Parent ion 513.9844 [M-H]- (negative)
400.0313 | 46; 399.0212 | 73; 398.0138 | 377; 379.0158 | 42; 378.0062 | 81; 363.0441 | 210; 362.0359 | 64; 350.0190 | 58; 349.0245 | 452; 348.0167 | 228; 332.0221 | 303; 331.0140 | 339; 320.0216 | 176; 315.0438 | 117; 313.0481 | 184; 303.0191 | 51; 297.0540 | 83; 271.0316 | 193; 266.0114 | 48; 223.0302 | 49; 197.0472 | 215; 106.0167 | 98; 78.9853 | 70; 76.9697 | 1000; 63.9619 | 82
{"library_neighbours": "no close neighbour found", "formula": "C20H13Cl2F2N3O5S", "rdbe": "14", "class": "Benzofurans / Dibenzofurans", "groups": "amide, aniline nitrogen, sulfonamide, benzene ring, pyridine, furan, aryl chloride", "smiles": "CS(=O)(=O)Nc1ccc2oc3c(OC(F)F)ccc(C(=O)Nc4c(Cl)cncc4Cl)c3c2c1", "name": "Oglemilast", "instrument": "Orbitrap ID-X", "collision_energy": "60% (normalized)"}
